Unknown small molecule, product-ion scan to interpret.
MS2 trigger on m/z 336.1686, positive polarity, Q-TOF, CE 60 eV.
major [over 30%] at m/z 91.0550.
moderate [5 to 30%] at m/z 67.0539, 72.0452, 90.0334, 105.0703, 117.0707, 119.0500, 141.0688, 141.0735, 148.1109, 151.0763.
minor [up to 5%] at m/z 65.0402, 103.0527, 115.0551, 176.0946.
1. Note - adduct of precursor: [M+Na]+
2. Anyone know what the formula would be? C18H23N3O2
3. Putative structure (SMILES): Cc1ccc2c(c1)OC(C)CN2C(=O)c1cc(CC(C)C)n[nH]1
